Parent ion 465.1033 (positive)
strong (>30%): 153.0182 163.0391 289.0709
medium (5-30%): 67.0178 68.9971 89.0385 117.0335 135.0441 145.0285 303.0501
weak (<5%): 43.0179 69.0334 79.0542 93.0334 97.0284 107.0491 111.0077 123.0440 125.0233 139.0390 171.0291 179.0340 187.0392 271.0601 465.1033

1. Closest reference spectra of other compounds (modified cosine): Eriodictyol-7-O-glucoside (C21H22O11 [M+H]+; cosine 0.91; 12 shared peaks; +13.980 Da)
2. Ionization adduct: [M+H]+
3. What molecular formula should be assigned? C21H20O12
4. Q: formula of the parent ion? C21H21O12+
5. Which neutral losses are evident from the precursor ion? C6H8O6 (an anhydro-hexuronic acid) to 289.0709
6. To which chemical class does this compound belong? Phenylpropanoids and polyketides > Flavonoids > Flavonoid glycosides
7. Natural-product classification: Shikimates and Phenylpropanoids > Flavonoids
8. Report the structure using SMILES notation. O=C1CC(c2ccc(O)c(O)c2)Oc2cc(OC3OC(C(=O)O)C(O)C(O)C3O)cc(O)c21
9. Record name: Eriodictyol 7-O-glucuronide
10. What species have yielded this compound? Chrysanthemum x morifolium, Chrysanthemum indicum
11. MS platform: Orbitrap ID-X, MSn scans merged into one pseudo-MS2
12. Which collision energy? merged NCE 15/20/40/60
